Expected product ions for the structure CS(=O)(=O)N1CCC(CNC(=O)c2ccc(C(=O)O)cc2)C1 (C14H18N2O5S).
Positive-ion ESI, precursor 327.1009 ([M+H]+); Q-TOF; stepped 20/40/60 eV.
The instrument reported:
65.0390:7[C5H5+] 93.0340:4[C6H5O+] 121.0292:26[C7H5O2+] 149.0240:100[C8H5O3+] 162.0580:5[C6H12NO2S+] 309.0902:9[C14H17N2O4S+] 327.1011:27[C14H19N2O5S+]
CCS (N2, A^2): 174.3
